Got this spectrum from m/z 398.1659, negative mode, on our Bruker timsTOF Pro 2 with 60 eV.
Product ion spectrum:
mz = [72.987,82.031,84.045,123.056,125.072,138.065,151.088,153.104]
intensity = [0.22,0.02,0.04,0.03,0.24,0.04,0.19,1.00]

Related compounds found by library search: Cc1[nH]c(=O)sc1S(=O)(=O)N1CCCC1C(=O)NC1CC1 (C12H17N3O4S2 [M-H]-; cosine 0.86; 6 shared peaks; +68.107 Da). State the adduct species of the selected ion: [M-H]-. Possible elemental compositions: C20H25N5O2S (+0.7 ppm), C17H29ClF3N3S (+2.2 ppm), C15H31ClFN5S2 (+9.6 ppm); 92 CHNOPSFCl formulas within 10 ppm. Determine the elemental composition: C20H25N5O2S. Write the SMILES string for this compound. CC(C)(c1ccccc1)c1nnc(NC(=O)N2CCCC2C(=O)NC2CC2)s1.
